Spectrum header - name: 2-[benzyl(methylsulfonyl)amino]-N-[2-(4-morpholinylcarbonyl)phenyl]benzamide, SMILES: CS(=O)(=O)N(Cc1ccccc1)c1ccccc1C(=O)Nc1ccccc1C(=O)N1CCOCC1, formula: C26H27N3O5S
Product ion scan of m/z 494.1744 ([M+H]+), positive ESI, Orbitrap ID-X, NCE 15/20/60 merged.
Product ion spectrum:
65.0381 3
88.0753 5
91.0538 100
299.1183 6
328.1205 10
407.1056 71
